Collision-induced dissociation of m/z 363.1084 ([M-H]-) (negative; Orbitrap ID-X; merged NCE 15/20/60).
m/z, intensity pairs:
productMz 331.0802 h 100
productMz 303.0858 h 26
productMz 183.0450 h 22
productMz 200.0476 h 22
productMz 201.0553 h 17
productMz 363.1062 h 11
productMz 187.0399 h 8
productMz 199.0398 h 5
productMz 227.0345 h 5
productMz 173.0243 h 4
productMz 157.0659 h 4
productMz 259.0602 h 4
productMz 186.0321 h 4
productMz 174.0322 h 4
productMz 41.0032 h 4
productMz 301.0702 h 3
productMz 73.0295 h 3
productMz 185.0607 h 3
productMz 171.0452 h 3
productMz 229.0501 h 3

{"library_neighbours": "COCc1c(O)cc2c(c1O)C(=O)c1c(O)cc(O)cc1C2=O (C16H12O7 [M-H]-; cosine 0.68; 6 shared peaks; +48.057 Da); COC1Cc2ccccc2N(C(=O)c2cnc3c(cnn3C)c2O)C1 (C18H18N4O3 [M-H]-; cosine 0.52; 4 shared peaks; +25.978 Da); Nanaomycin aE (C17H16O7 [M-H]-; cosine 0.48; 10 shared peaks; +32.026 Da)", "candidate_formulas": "C12H13FN10O3 (+0.2 ppm), C18H20O8 (-0.4 ppm), C13H23F3O6S (-2.9 ppm), C9H20ClF3N8S (-4.3 ppm); 58 CHNOPSFCl formulas within 5 ppm", "formula": "C18H20O8", "fragments": "303.0858 C16H15O6-; 201.0553 C12H9O3-; 200.0476 C12H8O3-; 187.0399 C11H7O3-; 183.0450 C12H7O2-", "class": "Indanones", "smiles": "COC(=O)CC1CC2(C(=O)c3c(O)cccc3C2(O)C(=O)OC)C(C)O1"}
